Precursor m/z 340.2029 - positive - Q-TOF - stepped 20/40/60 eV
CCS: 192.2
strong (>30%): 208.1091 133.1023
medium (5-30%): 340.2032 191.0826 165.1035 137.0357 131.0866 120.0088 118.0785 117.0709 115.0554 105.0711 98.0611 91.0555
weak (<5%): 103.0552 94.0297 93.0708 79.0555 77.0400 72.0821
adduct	[M+H]+
diagnostic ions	91.0555 = benzyl/tropylium
formula	C20H25N3O2
rdbe	10
groups	amide; benzene ring; pyrrolidine
smiles	Cc1cccc(C(C)NC(=O)c2c[nH]c(C(=O)N3CCCC3)c2)c1C
name	N-[1-(2,3-dimethylphenyl)ethyl]-5-(pyrrolidine-1-carbonyl)-1H-pyrrole-3-carboxamide
